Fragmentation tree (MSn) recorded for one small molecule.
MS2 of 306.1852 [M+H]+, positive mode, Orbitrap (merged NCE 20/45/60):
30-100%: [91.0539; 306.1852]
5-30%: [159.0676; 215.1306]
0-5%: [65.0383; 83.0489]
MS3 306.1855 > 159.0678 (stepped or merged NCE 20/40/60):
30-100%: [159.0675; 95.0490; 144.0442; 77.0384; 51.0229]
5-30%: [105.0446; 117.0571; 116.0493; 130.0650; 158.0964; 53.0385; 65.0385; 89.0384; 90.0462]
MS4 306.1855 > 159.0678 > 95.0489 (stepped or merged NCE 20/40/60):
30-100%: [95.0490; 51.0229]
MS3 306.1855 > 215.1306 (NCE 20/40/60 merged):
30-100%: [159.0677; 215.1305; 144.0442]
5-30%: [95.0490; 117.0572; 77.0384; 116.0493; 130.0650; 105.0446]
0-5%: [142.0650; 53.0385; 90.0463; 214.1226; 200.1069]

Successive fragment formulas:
C21H24NO+ -(C11H15)-> C10H9NO+ -(C4H2N)-> C6H7O+
C21H24NO+ -(C7H7)-> C14H17NO+
FORMULA	C21H23NO
NAME	3-(benzylanilino)-5,5-dimethyl-2-cyclohexen-1-one
SMILES	CC1(C)CC(=O)C=C(N(Cc2ccccc2)c2ccccc2)C1
